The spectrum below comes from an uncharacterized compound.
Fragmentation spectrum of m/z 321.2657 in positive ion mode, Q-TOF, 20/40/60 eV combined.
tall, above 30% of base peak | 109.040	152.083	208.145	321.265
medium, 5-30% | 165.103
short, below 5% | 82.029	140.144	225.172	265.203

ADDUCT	[M+H]+
FORMULA	C18H32N4O
SMILES	Cc1c(C(=O)NCCNC2CCCCCC2)cnn1C(C)(C)C
NAME	1-tert-butyl-N-[2-(cycloheptylamino)ethyl]-5-methyl-1H-pyrazole-4-carboxamide
